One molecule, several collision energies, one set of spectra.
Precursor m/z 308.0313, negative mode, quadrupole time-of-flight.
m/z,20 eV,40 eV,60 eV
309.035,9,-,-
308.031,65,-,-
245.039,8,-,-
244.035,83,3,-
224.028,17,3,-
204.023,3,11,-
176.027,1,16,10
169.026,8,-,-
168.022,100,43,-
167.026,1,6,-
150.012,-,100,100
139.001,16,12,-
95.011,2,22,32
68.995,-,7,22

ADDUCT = [M-H]-
FRAGMENTS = 244.035 C11H9ClF2NO-, 224.028 C11H8ClFNO-, 204.023 C11H7ClNO-, 176.027 C10H7ClN-, 168.022 C8H7ClNO-, 139.001 C4H2F3O2-, 95.011 C3H2F3-, 68.995 CF3-
FORMULA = C12H11ClF3NO3
SMILES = c1(C)ccc(C(=O)NC(CC(=O)O)C(F)(F)F)cc1Cl
